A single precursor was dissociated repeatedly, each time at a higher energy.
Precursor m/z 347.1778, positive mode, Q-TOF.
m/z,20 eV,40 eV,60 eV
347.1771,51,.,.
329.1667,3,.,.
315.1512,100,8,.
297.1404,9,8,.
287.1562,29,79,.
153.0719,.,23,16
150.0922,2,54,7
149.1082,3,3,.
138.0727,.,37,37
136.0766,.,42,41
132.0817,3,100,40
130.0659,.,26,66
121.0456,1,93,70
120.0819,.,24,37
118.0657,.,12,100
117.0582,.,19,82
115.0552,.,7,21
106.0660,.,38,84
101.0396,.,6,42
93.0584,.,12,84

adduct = [M+H]+
formula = C19H23FN2O3
smiles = COC(C)(C(=O)NCC(CO)Cc1ccncc1)c1ccccc1F
